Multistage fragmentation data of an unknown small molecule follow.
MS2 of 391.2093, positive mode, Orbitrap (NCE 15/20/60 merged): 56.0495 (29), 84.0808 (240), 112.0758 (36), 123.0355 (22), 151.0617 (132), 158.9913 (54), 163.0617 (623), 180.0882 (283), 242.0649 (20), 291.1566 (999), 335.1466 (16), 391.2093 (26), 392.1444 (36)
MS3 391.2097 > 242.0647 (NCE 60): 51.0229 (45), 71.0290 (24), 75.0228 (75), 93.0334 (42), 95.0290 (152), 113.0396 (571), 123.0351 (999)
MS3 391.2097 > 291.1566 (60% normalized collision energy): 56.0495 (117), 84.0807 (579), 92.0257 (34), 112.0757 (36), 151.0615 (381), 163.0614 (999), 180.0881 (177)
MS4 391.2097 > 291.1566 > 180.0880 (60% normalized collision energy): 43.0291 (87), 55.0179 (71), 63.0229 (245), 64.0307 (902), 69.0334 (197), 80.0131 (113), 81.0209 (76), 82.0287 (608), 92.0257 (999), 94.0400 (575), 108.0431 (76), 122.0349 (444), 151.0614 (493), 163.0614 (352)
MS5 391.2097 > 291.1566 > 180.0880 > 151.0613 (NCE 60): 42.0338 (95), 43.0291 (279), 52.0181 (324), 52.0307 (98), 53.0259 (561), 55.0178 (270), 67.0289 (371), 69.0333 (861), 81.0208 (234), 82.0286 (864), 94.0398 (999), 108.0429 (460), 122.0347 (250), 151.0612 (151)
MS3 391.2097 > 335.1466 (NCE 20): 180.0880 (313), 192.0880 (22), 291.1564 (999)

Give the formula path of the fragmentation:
C18H27N6O4+ -(C5H8O2)-> C13H19N6O2+ -(C6H9NO)-> C7H10N5O+ -(CH3N)-> C6H7N4O+
C18H27N6O4+ -(C4H8)-> C14H19N6O4+
{"adduct": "[M+H]+", "formula": "C18H26N6O4", "smiles": "COc1ccc2nnc(CNC(=O)C3CCCN(C(=O)OC(C)(C)C)C3)n2n1"}
